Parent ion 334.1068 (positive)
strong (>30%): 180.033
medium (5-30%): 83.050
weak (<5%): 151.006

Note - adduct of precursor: [M+H]+. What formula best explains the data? C15H16ClN5O2. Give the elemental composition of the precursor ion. C15H17ClN5O2+. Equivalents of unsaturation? 10. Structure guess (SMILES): Cc1noc(C2OCCC2CNc2nc(C)c(C#N)cc2Cl)n1. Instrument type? Bruker timsTOF Pro 2. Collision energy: 40 eV. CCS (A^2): 172.0.
